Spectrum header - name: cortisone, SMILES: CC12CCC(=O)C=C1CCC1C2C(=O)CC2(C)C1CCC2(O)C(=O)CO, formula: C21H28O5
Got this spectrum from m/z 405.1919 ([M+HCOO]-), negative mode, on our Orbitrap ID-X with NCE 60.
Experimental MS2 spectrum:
44.9977; I=13
57.0341; I=10
109.0653; I=20
136.0525; I=19
137.0603; I=100
149.0602; I=15
311.1638; I=9
329.1742; I=14
